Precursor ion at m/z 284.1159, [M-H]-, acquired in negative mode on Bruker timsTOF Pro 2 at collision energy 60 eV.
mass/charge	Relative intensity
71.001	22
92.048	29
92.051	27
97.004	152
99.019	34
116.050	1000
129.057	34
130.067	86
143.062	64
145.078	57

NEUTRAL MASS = 285.1226
FORMULA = C14H15N5O2
SMILES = O=C1NCC(C(=O)NCc2ccccc2-n2cccn2)N1
